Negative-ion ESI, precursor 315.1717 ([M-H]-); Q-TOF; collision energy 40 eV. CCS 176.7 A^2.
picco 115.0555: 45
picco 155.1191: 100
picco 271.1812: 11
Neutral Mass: 316.1787
Formula: C18H24N2O3
Fragments: 271.1812 C17H23N2O-; 155.1191 C8H15N2O-; 115.0555 C9H7-
Groups: carboxylic acid, amide, tertiary amine, benzene ring, pyrrolidine
Smiles: CC1(C)CCN(CC(=O)NC2CC(C(=O)O)c3ccccc32)C1
